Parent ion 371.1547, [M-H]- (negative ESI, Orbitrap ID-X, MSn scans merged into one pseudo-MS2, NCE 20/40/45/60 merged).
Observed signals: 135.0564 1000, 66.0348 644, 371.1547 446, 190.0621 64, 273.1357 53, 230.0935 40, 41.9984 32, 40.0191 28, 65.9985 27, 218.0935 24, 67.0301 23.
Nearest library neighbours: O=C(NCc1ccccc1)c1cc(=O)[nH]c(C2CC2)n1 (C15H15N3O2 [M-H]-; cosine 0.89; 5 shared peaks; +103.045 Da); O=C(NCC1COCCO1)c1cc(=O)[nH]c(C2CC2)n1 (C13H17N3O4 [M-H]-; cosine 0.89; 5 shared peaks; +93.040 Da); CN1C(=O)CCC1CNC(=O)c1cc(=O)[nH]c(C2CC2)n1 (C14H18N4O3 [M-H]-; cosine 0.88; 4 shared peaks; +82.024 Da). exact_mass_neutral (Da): 372.1620. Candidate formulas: C19H24N4O2S (-0.1 ppm), C20H30Cl2O2 (-0.8 ppm), C16H28ClF3N2S (+1.6 ppm), C12H24N10S2 (-1.9 ppm), C17H31Cl2FO3 (-3.9 ppm); 40 CHNOPSFCl formulas within 5 ppm. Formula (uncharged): C19H24N4O2S. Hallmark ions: 41.9984 = cyanate. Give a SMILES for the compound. O=C(NCC1CCN(Cc2cccs2)CC1)c1cc(=O)[nH]c(C2CC2)n1.
